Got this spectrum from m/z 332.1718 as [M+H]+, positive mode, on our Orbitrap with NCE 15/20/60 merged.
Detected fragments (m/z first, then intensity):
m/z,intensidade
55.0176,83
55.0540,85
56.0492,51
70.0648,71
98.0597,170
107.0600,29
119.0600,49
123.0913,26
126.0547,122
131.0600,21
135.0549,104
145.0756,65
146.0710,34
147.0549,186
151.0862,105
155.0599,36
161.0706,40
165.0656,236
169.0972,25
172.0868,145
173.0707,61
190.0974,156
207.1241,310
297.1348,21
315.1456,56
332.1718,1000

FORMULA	C16H21N5O3
SMILES	NC(=O)c1cccnc1N1CCN(C(=O)C2CCNC(=O)C2)CC1
